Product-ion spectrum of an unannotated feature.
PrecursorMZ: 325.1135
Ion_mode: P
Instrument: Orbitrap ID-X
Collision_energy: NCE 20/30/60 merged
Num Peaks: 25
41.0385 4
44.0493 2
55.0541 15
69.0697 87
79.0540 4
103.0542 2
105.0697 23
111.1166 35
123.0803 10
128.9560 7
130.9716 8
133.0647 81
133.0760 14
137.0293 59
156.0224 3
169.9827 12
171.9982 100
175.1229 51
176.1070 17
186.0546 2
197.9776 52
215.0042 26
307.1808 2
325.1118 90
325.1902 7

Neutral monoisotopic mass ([M+H]+): 325.1135 - 1.0073 = 324.1062 Da
Mass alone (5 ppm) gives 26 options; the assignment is C16H21ClN2OS, error -0.3 ppm, RDBE 7.
Explained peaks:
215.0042 C8H8ClN2OS+, loss of C8H14
197.9776 C8H5ClNOS+, loss of C8H17N
171.9982 C7H7ClNS+, loss of C9H15NO
137.0293 C7H7NS+, loss of C9H15ClNO
111.1166 C8H15+, loss of C8H7ClN2OS
69.0697 C5H9+, loss of C11H13ClN2OS
55.0541 C4H7+, loss of C12H15ClN2OS
Parts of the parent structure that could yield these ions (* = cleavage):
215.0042 *NC(=O)c1cc2sc(Cl)cc2n1C
197.9776 *C(=O)c1cc2sc(Cl)cc2n1C
171.9982 *c1cc2sc(Cl)cc2n1C
137.0293 *c1cc2c(cc(*)n2C)s1
Our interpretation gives 2-chloro-N-(2,3-dimethylcyclohexyl)-4-methyl-4H-thieno[3,2-b]pyrrole-5-carboxamide (C16H21ClN2OS): N(C(=O)c1cc2sc(Cl)cc2n1C)C1CCCC(C)C1C
